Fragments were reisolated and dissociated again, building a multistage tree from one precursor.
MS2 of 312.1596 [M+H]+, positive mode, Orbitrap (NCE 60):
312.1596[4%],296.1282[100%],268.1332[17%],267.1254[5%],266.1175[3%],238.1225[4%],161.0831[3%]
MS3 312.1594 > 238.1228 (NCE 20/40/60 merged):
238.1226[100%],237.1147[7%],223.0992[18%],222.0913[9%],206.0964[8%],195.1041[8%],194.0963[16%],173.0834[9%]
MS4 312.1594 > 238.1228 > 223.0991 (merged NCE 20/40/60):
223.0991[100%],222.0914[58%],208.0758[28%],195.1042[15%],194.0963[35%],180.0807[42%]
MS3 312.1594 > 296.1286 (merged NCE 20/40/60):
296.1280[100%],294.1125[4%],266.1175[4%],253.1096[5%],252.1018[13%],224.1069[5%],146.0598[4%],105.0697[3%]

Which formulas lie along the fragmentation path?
C19H22NO3+ -(C3H6O2)-> C16H16NO+ -(CH3)-> C15H13NO+
C19H22NO3+ -(CH4)-> C18H18NO3+
{"formula": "C19H21NO3", "smiles": "COc1ccc2c(c1)CCN=C2Cc1ccc(OC)c(OC)c1"}
